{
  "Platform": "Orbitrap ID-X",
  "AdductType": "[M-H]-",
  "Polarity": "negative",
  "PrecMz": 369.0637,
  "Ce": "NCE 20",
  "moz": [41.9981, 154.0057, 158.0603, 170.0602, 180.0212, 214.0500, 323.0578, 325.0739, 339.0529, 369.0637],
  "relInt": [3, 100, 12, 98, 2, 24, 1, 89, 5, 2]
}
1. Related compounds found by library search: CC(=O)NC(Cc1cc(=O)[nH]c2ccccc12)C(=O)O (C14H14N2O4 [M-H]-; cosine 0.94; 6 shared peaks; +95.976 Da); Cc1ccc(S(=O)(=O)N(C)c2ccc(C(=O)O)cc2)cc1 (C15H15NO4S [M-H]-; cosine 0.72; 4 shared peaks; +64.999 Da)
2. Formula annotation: C19H15ClN2O4
3. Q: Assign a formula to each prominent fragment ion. 325.0739 C18H14ClN2O2-; 214.0500 C12H8NO3-; 170.0602 C11H8NO-; 158.0603 C10H8NO-; 154.0057 C7H5ClNO-
4. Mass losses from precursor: CO2 (carbon dioxide) to 325.0739
5. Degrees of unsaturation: 13
6. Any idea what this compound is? rebamipide
7. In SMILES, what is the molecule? O=C(NC(Cc1cc(=O)[nH]c2ccccc12)C(=O)O)c1ccc(Cl)cc1
